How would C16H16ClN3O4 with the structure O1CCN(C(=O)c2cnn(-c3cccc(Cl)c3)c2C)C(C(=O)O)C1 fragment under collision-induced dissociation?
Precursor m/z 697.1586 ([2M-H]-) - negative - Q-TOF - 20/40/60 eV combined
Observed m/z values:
126.012:5 191.038:32[C10H8ClN2-] 304.085:33[C15H15ClN3O2-] 348.076:100[C16H15ClN3O4-]
